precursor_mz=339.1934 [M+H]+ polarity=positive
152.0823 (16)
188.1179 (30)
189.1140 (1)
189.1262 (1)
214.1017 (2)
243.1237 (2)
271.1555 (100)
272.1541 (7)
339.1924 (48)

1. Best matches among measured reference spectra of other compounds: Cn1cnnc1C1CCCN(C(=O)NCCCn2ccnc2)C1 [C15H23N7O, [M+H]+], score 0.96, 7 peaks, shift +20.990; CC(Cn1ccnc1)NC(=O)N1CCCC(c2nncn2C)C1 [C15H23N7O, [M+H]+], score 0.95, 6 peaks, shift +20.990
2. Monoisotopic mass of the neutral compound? 338.1855
3. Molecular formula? C18H22N6O
4. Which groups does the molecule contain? urea; benzene ring; imidazole; pyrazole
5. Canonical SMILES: c1cncn1CCCNC(=O)Nc1cc(-c2ccccc2C)nn1C
6. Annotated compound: 1-[3-(1H-imidazol-1-yl)propyl]-3-[1-methyl-3-(2-methylphenyl)-1H-pyrazol-5-yl]urea
7. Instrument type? Bruker timsTOF Pro 2
8. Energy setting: 20 eV
9. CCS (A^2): 195.3
